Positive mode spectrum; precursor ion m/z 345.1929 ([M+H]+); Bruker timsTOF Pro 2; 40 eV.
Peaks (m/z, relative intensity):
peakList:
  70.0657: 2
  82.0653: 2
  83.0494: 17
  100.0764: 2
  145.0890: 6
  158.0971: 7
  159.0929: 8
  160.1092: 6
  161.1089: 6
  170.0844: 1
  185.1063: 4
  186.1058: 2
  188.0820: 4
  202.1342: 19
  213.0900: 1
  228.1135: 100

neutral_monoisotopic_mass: 344.1848. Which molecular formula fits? C18H24N4O3. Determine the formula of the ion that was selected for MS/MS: C18H25N4O3+. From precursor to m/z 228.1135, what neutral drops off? C5H11NO2. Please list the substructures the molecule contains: alcohol, urea, benzene ring, pyrazole. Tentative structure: Cc1cc(C)cc(-n2nc(NC(=O)NCC3(O)CCOC3)cc2C)c1. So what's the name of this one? 3-[1-(3,5-dimethylphenyl)-5-methyl-1H-pyrazol-3-yl]-1-[(3-hydroxyoxolan-3-yl)methyl]urea.
